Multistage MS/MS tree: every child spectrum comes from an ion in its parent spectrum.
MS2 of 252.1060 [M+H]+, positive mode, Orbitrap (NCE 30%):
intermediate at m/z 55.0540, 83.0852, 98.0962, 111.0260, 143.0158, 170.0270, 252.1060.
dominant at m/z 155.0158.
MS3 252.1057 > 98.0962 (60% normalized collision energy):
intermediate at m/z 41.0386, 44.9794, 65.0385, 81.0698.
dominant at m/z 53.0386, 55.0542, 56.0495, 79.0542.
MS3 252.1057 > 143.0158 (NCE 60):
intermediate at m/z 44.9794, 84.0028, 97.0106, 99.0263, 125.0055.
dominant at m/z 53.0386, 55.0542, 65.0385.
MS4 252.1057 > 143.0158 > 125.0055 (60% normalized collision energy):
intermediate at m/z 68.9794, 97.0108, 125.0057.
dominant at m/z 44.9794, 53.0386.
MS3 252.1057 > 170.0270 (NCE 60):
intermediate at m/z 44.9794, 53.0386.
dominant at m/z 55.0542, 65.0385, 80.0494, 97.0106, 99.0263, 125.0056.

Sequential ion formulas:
C13H18NO2S+ -(C7H6O2S)-> C6H12N+
C13H18NO2S+ -(C7H11N)-> C6H7O2S+ -(H2O)-> C6H5OS+
C13H18NO2S+ -(C6H10)-> C7H8NO2S+
1. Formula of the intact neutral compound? C13H17NO2S
2. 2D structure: O=C(O)c1cc2c(s1)CN(C1CCCCC1)C2
